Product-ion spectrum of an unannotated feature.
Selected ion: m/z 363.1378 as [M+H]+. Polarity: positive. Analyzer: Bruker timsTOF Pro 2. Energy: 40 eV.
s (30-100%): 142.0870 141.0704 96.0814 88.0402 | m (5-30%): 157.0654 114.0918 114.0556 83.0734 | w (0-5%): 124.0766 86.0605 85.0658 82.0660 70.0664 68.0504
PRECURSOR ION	C18H23N2O4S+
FORMULA	C18H22N2O4S
RDBE	9
GROUPS	carboxylic acid; tertiary amine; sulfonamide; benzene ring; piperidine
SMILES	Cc1ccc2ccccc2c1S(=O)(=O)NC1CCN(CC(=O)O)CC1
NAME	2-[4-(2-methylnaphthalene-1-sulfonamido)piperidin-1-yl]acetic acid
